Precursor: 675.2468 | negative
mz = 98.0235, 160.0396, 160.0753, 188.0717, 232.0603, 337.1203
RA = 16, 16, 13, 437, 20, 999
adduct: [2M-H]-
formula: C19H18N2O4
precursor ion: C38H35N4O8-
fragments: 337.1203 C19H17N2O4-; 188.0717 C11H10NO2-
groups: carboxylic acid, amide, lactam, benzene ring
smiles: O=C(O)c1ccc(CNC(=O)C2CC(=O)N(c3ccccc3)C2)cc1
name: 4-{[(5-oxo-1-phenylpyrrolidin-3-yl)formamido]methyl}benzoic acid
instrument: Bruker timsTOF Pro 2
collision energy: stepped 20/40/60 eV
ccs: 259.0
